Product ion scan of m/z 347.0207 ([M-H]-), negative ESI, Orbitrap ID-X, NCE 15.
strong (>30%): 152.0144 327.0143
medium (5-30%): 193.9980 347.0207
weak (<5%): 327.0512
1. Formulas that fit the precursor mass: C12H8N6O5S (+0.8 ppm), C12H20Cl2FO2PS (-0.8 ppm), C13H9F4N2O3P (-2.1 ppm), C14H9ClF4N2O2 (-2.6 ppm), C11H18ClFO5S2 (+3.3 ppm); 69 CHNOPSFCl formulas within 5 ppm
2. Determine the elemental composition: C14H9ClF4N2O2
3. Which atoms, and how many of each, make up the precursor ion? C14H8ClF4N2O2-
4. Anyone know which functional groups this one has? phenol; urea; benzene ring; trifluoromethyl; aryl fluoride; aryl chloride
5. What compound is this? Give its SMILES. O=C(Nc1ccc(Cl)c(C(F)(F)F)c1)Nc1ccc(O)cc1F
